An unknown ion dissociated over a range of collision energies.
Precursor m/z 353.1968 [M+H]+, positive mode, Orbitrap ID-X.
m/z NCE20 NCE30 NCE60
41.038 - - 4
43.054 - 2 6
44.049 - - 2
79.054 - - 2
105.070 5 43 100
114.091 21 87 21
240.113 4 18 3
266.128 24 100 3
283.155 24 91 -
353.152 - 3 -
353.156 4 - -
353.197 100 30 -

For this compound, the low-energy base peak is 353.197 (C20H25N4O2+) and the high-energy base peak is 105.070 (C8H9+).
Give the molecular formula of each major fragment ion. 283.155 C16H19N4O+; 266.128 C16H16N3O+; 240.113 C14H14N3O+; 114.091 C6H12NO+; 105.070 C8H9+. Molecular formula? C20H24N4O2. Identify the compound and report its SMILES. c1ccc(C)cc1Cn1c(=O)n(CCNC(=O)C(C)C)c2ncccc21. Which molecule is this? 2-METHYL-N-(2-{1-[(3-METHYLPHENYL)METHYL]-2-OXO-1H,2H,3H-IMIDAZO[4,5-B]PYRIDIN-3-YL}ETHYL)PROPANAMIDE.
